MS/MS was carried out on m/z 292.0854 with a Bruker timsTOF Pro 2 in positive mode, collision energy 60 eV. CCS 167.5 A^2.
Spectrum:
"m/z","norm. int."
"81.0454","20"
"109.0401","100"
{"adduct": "[M+H]+", "candidate_formulas": "C14H14ClN3O2 (+2.3 ppm), C11H18Cl2F3N (+4.4 ppm), C8H14F4N3O2P (+7.4 ppm); 45 CHNOPSFCl formulas within 10 ppm", "formula": "C14H14ClN3O2", "fragments": "109.0401 C5H5N2O+, 81.0454 C4H5N2+", "smiles": "CC1CN(C(=O)c2cn(C)cn2)c2cccc(Cl)c2O1", "name": "8-chloro-2-methyl-4-(1-methyl-1H-imidazole-4-carbonyl)-3,4-dihydro-2H-1,4-benzoxazine"}
